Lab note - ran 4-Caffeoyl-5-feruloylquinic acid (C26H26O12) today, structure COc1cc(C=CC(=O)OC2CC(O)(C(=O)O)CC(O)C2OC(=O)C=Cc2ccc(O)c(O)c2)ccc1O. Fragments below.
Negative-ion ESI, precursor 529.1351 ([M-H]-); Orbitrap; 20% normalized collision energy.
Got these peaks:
161.0235 = 4 <C9H5O3->
173.0448 = 48 <C7H9O5->
179.0339 = 7 <C9H7O4->
193.0493 = 5 <C10H9O4->
335.0767 = 10 <C16H15O8->
349.0923 = 3 <C17H17O8->
367.1027 = 100 <C17H19O9->
529.1352 = 20 <C26H25O12->
